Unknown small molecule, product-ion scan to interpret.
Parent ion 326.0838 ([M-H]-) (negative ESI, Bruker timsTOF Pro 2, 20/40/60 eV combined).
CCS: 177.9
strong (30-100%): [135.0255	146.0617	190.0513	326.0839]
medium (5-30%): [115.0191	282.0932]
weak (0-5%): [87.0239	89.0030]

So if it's [M-H]-, the molecule itself is 326.0838 + 1.0073 = 327.0911 Da.
Accurate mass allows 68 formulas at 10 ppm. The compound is C18H14FNO4 (+1.2 ppm, 12 rings plus double bonds).
Formulas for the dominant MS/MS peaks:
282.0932 C17H13FNO2-, loss of carbon dioxide (CO2)
190.0513 C10H8NO3-, loss of C8H5FO
146.0617 C9H8NO-, loss of C9H5FO3
135.0255 C8H4FO-, loss of C10H9NO3
115.0191 C8H3O-, loss of C10H10FNO3
Explained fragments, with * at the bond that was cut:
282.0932 *c1cc(NC(=O)c2cc3cccc(F)c3o2)c(C)cc1C
190.0513 *C(=O)Nc1cc(C(=O)O)c(C)cc1C
135.0255 *c1cc2cccc(F)c2o1
115.0191 *c1cc2cccc(*)c2o1
Compound: 5-(7-fluoro-1-benzofuran-2-amido)-2,4-dimethylbenzoic acid. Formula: C18H14FNO4. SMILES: Cc1cc(C)c(C(=O)O)cc1NC(=O)c1cc2cccc(F)c2o1.
